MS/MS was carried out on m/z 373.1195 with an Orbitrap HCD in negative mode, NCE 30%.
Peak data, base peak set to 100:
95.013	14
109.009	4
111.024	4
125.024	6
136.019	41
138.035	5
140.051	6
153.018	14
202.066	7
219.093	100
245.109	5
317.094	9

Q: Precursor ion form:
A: [M-H]-
Q: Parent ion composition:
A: C19H18FN2O5-
Q: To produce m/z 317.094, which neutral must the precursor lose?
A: C3H4O
Q: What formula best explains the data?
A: C19H19FN2O5
Q: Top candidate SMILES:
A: O=c1cc(CO)oc(CN2CCC(c3noc4cc(F)ccc34)CC2)c1O
